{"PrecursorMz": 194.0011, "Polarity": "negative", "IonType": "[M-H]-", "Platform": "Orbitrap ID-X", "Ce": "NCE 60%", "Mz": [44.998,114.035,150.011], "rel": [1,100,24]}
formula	C9H6ClNO2
class	Organoheterocyclic compounds / Indoles and derivatives
groups	carboxylic acid, benzene ring, indole, aryl chloride
name	5-Chloroindole-2-carboxylic acid
smiles	c1cc(Cl)cc2cc(C(=O)O)[nH]c12
